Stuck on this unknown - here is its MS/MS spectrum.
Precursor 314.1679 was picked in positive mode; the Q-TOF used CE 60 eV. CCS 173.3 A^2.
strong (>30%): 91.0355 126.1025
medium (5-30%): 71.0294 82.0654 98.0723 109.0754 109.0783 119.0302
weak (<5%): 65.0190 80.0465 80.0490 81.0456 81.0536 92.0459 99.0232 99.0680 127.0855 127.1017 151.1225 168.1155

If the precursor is [M+H]+, then M = 314.1679 - 1.0073 = 313.1606 Da.
26 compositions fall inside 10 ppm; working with C15H21F2N3O2 (+1.4 ppm; RDBE 6).
Interpretation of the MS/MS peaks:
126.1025 C6H12N3+, loss of C9H10F2O2
119.0302 C5H5F2O+, loss of C10H17N3O
109.0754 C6H9N2+, loss of C9H13F2NO2
91.0355 C4H5F2+, loss of C11H17N3O2
82.0654 C5H8N+, loss of C10H14F2N2O2
80.0490 C5H6N+, loss of C10H16F2N2O2
71.0294 C4H4F+, loss of C11H18FN3O2
Formula C15H21F2N3O2 - structure CC(C)c1nc(C2CCN(C(=O)C3CC3C(F)F)CC2)no1.
